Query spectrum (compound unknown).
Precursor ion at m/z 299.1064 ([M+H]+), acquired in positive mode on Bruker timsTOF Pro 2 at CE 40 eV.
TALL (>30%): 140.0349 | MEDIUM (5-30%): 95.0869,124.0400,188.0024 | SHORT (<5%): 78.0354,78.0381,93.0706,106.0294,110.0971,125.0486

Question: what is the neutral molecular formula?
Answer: C13H18N2O4S
Question: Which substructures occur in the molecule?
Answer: carboxylic acid; sulfonamide
Question: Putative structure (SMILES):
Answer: Cn1cc(S(=O)(=O)NCC2CC=CCC2)cc1C(=O)O
